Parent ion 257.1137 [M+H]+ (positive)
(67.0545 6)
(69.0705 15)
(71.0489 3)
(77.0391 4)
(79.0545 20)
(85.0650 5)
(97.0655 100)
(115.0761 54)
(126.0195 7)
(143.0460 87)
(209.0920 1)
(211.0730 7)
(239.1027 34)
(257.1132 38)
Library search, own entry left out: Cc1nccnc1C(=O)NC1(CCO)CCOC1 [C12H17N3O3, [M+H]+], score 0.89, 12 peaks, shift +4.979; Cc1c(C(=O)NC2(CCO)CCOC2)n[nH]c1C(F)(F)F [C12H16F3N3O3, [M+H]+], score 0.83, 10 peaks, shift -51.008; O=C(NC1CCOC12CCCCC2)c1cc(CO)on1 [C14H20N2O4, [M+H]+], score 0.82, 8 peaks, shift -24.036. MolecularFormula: C11H16N2O5. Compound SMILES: N(C(=O)c1cc(OC)no1)C1(CCO)CCOC1. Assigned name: N-[3-(2-hydroxyethyl)oxolan-3-yl]-3-methoxy-1,2-oxazole-5-carboxamide. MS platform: Bruker timsTOF Pro 2. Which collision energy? 20 eV. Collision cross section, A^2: 153.7.
